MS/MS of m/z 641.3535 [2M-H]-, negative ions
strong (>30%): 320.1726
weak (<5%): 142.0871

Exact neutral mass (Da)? 321.1801
Give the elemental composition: C15H23N5O3
Structure, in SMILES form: CN(C)c1nccc(CNC(=O)N2CCCC(CC(=O)O)C2)n1
Instrument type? Bruker timsTOF Pro 2
Which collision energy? 20 eV
CCS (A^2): 245.9
